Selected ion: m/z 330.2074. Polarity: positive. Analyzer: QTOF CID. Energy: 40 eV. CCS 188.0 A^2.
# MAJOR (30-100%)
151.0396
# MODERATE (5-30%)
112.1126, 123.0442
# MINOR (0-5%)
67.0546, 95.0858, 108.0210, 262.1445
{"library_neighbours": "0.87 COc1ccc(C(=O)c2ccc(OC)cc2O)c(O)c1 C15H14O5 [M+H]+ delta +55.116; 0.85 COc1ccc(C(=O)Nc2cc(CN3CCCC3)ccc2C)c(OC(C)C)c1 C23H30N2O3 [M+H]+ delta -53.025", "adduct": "[M+H]+", "neutral_mass": "329.1991", "candidate_formulas": "C13H27N7OS (+1.0 ppm), C12H29ClFN5O2 (+2.3 ppm), C20H27NO3 (+3.1 ppm); 18 CHNOPSFCl formulas within 10 ppm", "formula": "C20H27NO3", "fragments": "262.1445 C15H20NO3+, 151.0396 C8H7O3+, 123.0442 C7H7O2+, 112.1126 C7H14N+, 95.0858 C7H11+", "smiles": "COc1cc(C(=O)N2CCCC2C2CC2)ccc1OC1CCCC1"}
